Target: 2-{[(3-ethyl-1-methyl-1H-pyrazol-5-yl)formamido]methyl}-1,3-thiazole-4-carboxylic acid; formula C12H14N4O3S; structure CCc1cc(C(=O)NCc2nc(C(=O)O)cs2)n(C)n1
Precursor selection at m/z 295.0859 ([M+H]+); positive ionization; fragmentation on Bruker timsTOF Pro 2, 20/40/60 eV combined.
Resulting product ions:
  Masse 295.0866, Int. 0.18
  Masse 277.0765, Int. 0.06
  Masse 166.9914, Int. 0.03
  Masse 166.0980, Int. 0.10
  Masse 152.0825, Int. 0.05
  Masse 141.9960, Int. 0.04
  Masse 141.0121, Int. 0.06
  Masse 137.0716, Int. 1.00
  Masse 135.0922, Int. 0.05
  Masse 123.0926, Int. 0.03
  Masse 111.0918, Int. 0.04
  Masse 109.0765, Int. 0.05
  Masse 95.0604, Int. 0.02
  Masse 81.0452, Int. 0.03
Ion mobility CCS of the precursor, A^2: 165.3
